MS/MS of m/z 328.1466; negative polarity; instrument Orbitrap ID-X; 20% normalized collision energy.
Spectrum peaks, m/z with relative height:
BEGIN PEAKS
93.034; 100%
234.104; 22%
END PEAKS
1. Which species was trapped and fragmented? [M-H]-
2. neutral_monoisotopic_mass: 329.1528
3. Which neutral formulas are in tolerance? C11H28N3O4PS (+0.2 ppm), C12H28ClN3O3S (-0.3 ppm), C21H19N3O (+3.2 ppm); 20 CHNOPSFCl formulas within 5 ppm
4. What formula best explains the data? C21H19N3O
5. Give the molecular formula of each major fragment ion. 234.104 C15H12N3-; 93.034 C6H5O-
6. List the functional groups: aniline nitrogen, benzene ring, imidazole
7. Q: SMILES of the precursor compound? N(c1ccccc1)c1nc2ccccc2n1CCOc1ccccc1
